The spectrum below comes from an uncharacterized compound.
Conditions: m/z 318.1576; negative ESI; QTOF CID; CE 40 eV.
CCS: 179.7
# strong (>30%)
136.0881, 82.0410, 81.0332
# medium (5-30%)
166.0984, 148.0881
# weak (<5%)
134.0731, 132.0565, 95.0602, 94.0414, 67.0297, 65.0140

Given [M-H]-, one obtains M = 318.1576 + 1.0073 = 319.1649 Da.
21 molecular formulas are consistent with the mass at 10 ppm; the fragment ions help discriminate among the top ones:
C15H21N5O3 +1.4 ppm, 100%
C9H22N9O2P +4.6 ppm, 100%
C13H18FN9 -6.4 ppm, 100%
C15H21F4N3 -7.2 ppm, 100%
Both C15H21N5O3 and C13H18FN9 account for the product ions equally. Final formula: C15H21N5O3 (+1.4 ppm, RDBE 8).
Product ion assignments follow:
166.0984 C8H12N3O-, loss of C7H8N2O2
148.0881 C8H10N3-, loss of C7H10N2O3
136.0881 C7H10N3-, loss of C8H10N2O3
132.0565 C7H6N3-, loss of C8H14N2O3
94.0414 C4H4N3-, loss of C11H16N2O3
82.0410 C3H4N3-, loss of C12H16N2O3
81.0332 C5H5O-, loss of C10H15N5O2
65.0140 C3HN2-, loss of C12H19N3O3
Q: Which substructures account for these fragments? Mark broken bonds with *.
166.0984 *Nc1ccnn1CC1CCOC1
94.0414 *Cn1nccc1N*
82.0410 *Nc1ccnn1*
65.0140 *c1ccnn1*
The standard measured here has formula C15H21N5O3 and structure c1(CNC(=O)Nc2ccnn2CC2CCOC2)c(C)noc1C.
